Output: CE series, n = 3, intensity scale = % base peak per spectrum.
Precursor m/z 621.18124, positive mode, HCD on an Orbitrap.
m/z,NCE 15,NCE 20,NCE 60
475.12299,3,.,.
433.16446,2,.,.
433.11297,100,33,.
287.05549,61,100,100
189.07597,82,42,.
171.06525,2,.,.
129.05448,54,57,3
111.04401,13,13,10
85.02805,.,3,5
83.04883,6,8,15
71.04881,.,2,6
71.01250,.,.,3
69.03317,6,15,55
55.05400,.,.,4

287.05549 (C15H11O6+) becomes the base peak at high energy, while 433.11297 (C21H21O10+) holds that role at low energy.
What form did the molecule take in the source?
[M+H]+
Write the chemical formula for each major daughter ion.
433.11297 C21H21O10+; 287.05549 C15H11O6+; 189.07597 C8H13O5+; 129.05448 C6H9O3+; 111.04401 C6H7O2+; 83.04883 C5H7O+; 69.03317 C4H5O+
Chemical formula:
C29H32O15
Assigned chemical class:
Phenylpropanoids and polyketides > Flavonoids > Flavonoid glycosides
Which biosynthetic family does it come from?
Shikimates and Phenylpropanoids > Flavonoids
Molecular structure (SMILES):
CC(=O)OC1C(C)OC(Oc2c(-c3ccc(O)cc3)oc3cc(OC4OC(C)C(O)C(O)C4O)cc(O)c3c2=O)C(O)C1O
Reported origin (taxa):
Epimedium sutchuenense, Dryopteris crassirhizoma
